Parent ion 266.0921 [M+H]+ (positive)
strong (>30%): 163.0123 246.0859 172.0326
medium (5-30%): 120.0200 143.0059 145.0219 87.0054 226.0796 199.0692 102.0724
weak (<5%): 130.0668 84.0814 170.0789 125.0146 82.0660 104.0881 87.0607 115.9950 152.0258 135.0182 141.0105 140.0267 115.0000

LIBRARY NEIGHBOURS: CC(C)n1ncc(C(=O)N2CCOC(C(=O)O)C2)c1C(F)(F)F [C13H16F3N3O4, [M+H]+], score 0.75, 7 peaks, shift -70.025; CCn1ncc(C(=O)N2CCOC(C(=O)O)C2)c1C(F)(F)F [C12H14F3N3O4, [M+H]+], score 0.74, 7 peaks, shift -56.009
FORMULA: C10H11F4N3O
FRAGMENTS: 246.0859 C10H11F3N3O+, 172.0326 C6H4F2N3O+, 163.0123 C5H2F3N2O+
DIAGNOSTIC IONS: 84.0814 = tetrahydropyridinium (piperidine type)
RDBE: 5
SMILES: O=C(c1[nH]ncc1C(F)(F)F)N1CCC(F)CC1
INSTRUMENT: Bruker timsTOF Pro 2
COLLISION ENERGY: 40 eV
CCS: 148.2
